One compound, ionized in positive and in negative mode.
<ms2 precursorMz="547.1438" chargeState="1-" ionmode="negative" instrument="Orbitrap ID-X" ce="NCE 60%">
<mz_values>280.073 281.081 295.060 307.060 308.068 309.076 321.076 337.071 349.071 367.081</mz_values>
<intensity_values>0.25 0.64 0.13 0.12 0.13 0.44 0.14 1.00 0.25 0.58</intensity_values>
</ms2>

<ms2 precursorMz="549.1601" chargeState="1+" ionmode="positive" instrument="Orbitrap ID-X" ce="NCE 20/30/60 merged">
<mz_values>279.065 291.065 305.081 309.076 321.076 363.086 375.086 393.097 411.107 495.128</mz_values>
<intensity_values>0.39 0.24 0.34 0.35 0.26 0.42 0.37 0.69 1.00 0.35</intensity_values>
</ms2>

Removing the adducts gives 548.1511 from 547.1438 as [M-H]-, 548.1528 from 549.1601 as [M+H]+.
Q: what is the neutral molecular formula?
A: C26H28O13
Q: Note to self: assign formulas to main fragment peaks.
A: from the [M-H]- precursor, 367.081 C20H15O7-; 337.071 C19H13O6-; 309.076 C18H13O5-; 281.081 C17H13O4-; 280.073 C17H12O4-
Q: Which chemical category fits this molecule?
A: Flavonoids
Q: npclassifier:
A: Shikimates and Phenylpropanoids > Flavonoids > Flavones
Q: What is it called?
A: Chrysin 6-C-arabinoside 8-C-glucoside
Q: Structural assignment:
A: O1CC(O)C(O)C(O)C1c1c(O)c(C2OC(CO)C(O)C(O)C2O)c2oc(-c3ccccc3)cc(=O)c2c1O
Q: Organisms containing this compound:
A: Scutellaria baicalensis
